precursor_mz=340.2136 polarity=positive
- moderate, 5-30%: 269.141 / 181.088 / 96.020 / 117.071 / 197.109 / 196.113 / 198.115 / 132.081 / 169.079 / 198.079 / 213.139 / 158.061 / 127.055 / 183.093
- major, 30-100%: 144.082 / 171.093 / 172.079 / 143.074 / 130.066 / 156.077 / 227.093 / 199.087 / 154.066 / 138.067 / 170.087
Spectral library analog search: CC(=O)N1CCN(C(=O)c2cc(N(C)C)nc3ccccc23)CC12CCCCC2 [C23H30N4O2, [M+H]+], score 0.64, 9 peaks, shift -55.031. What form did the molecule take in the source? [M+H]+. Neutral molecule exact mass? 339.2059. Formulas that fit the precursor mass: C19H25N5O (+1.2 ppm), C13H27F2N5O3 (-5.5 ppm), C16H35ClNO2P (-9.1 ppm); 23 CHNOPSFCl formulas within 10 ppm. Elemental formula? C19H25N5O. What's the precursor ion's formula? C19H26N5O+. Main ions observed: 227.093 C12H11N4O+, 171.093 C11H11N2+, 144.082 C10H10N+, 143.074 C10H9N+, 130.066 C9H8N+. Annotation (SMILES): CC(C)n1cc(C(=O)N2CCc3c(CN4CCCC4)cccc32)nn1. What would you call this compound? 1-[1-(propan-2-yl)-1H-1,2,3-triazole-4-carbonyl]-4-[(pyrrolidin-1-yl)methyl]-2,3-dihydro-1H-indole. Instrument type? Bruker timsTOF Pro 2. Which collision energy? 40 eV. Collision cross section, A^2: 194.3.
